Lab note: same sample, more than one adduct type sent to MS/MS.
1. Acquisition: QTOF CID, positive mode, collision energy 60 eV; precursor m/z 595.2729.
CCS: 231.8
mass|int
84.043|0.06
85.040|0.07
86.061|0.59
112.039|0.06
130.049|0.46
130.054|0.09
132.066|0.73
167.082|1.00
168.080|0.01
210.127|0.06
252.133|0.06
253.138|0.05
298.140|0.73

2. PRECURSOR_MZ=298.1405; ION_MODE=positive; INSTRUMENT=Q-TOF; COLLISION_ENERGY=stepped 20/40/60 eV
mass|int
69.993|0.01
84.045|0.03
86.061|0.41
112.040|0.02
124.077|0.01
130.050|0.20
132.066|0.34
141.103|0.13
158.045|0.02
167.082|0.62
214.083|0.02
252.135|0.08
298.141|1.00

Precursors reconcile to 297.1328 from 595.2729 as [2M+H]+; 297.1332 from 298.1405 as [M+H]+.
Formula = C13H19N3O5
Fragments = from the [2M+H]+ precursor, 298.140 C13H20N3O5+, 167.082 C8H11N2O2+, 132.066 C5H10NO3+, 130.049 C5H8NO3+, 86.061 C4H8NO+
Smiles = C1C(C(=O)O)OCCN1C(=O)Nc1cc(C(C)(C)C)on1
